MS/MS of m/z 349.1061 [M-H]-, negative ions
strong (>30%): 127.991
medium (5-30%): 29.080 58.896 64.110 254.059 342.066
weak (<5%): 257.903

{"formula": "C16H19ClN4O3", "fragments": "127.991 C5H3ClNO-", "smiles": "c1ncc(Cl)cc1OCCNC(=O)c1n[nH]c2c1CC(C)OC2C", "instrument": "Bruker timsTOF Pro 2", "collision_energy": "40 eV", "ccs": "197.6"}
